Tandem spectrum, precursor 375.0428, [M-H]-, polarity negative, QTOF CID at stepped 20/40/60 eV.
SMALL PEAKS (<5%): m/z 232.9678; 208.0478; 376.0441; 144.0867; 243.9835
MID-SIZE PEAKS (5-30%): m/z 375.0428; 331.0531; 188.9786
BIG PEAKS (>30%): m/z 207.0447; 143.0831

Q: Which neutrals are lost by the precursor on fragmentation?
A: CO2 (carbon dioxide) to 331.0531
Q: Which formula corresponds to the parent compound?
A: C14H17ClN2O6S
Q: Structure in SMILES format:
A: COCCN1CN(S(=O)(=O)c2cc(C(=O)O)cc(Cl)c2C)CC1=O
